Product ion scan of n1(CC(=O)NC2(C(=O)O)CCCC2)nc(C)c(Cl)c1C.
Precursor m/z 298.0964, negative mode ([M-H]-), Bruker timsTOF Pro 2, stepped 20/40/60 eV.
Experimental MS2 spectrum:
strong (>30%): 298.096 [C13H17ClN3O3-] 128.072 [C6H10NO2-]
medium (5-30%): 254.106 [C12H17ClN3O-] 143.038 [C6H8ClN2-] 129.023 [C5H6ClN2-]
